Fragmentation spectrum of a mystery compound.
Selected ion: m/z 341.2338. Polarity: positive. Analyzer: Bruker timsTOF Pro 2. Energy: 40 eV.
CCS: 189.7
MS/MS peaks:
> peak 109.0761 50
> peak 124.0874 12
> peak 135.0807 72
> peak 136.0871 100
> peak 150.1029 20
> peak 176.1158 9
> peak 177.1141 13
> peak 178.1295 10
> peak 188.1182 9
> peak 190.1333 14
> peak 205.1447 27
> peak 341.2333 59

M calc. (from [M+H]+): 341.2338 - 1.0073 = 340.2265 Da
With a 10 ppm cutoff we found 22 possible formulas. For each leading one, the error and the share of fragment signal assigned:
C20H28N4O +0.6 ppm, 94%
C17H29FN4O2 -2.7 ppm, 92%
C13H25FN10 +5.2 ppm, 73%
C17H32N4OS -9.3 ppm, 92%
Tie-break: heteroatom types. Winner C20H28N4O (+0.6 ppm, RDBE 9); runner-up C17H29FN4O2 needs more element kinds.
Can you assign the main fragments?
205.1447 C11H17N4+, loss of C9H12O
190.1333 C11H16N3+, loss of C9H13NO
188.1182 C11H14N3+, loss of C9H15NO
177.1141 C9H13N4+, loss of C11H16O
150.1029 C8H12N3+, loss of C12H17NO
136.0871 C7H10N3+, loss of C13H19NO
135.0807 C9H11O+, loss of C11H18N4
124.0874 C6H10N3+, loss of C14H19NO
109.0761 C6H9N2+, loss of C14H20N2O
Give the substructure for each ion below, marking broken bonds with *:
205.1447 *NC1CCN(c2cc(CC)ncn2)CC1
190.1333 *C1CCN(c2cc(CC)ncn2)CC1
188.1182 *C1CCN(c2cc(CC)ncn2)CC1
177.1141 *NC1CCN(c2cc(*)ncn2)CC1
Formula C20H28N4O - structure c1(N2CCC(NCc3ccc(C)c(OC)c3)CC2)cc(CC)ncn1.
